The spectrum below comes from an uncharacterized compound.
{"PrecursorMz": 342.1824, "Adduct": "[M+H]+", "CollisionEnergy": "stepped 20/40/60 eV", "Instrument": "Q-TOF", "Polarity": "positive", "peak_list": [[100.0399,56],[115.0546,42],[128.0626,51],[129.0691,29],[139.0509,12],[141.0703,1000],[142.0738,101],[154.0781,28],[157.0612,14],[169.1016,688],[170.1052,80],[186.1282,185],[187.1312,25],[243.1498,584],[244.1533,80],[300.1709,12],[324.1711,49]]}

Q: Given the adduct [M+H]+, what is the neutral mass? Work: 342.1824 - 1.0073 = 341.1751 Da.
10 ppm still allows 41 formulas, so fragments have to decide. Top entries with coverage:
C10H25FN7O3P +3.1 ppm, 98%
C19H23N3O3 +3.5 ppm, 96%
C9H21F2N9O3 +4.6 ppm, 95%
C13H24N7O2P +6.5 ppm, 96%
Tie-break: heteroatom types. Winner C19H23N3O3 (+3.5 ppm, RDBE 10); runner-up C10H25FN7O3P needs more element kinds.
Taking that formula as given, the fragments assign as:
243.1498 C15H19N2O+, loss of C4H5NO2
186.1282 C13H16N+, loss of C6H8N2O3
169.1016 C13H13+, loss of C6H11N3O3
141.0703 C11H9+, loss of C8H15N3O3
100.0399 C4H6NO2+, loss of C15H18N2O
The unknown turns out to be 2-acetamido-N-({[1-(naphthalen-2-yl)propan-2-yl]carbamoyl}methyl)acetamide; its formula is C19H23N3O3 and its SMILES is CC(=O)NCC(=O)NCC(=O)NC(C)Cc1ccc2ccccc2c1.
Because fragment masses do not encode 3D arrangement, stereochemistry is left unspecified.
